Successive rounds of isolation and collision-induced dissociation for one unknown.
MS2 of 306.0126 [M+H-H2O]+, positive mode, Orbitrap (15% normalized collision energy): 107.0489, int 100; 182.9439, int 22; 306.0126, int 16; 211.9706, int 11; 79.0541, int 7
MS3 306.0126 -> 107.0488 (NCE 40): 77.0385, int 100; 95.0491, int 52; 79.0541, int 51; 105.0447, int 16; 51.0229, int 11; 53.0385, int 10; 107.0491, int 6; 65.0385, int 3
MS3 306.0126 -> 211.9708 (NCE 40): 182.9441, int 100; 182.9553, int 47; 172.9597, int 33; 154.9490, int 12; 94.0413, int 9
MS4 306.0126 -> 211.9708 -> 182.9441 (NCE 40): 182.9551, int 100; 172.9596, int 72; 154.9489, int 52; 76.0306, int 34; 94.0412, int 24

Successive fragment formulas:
C14H13BrNO2+ -(C7H6BrNO)-> C7H7O+
C14H13BrNO2+ -(C6H6O)-> C8H7BrNO+ -(CH3N)-> C7H4BrO+
Q: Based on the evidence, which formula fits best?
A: C14H14BrNO3
Q: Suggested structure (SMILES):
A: O=C(NCCC(O)c1ccoc1)c1cccc(Br)c1
